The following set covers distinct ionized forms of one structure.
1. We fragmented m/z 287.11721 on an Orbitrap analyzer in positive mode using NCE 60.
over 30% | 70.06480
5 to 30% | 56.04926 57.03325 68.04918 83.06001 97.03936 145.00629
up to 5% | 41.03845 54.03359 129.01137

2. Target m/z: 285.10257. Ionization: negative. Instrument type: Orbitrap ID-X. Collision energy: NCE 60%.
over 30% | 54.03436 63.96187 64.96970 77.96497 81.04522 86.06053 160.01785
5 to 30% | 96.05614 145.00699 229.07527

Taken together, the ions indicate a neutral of 286.1099 from 287.11721 as [M+H]+; 286.1098 from 285.10257 as [M-H]-.
{"formula": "C11H18N4O3S", "fragments": "from the [M+H]+ precursor, 145.00629 C4H5N2O2S+; 83.06001 C4H7N2+; 70.06480 C4H8N+; 68.04918 C4H6N+; 57.03325 C3H5O+", "smiles": "CCC(=O)N1CCC(NS(=O)(=O)c2ccnn2C)C1"}
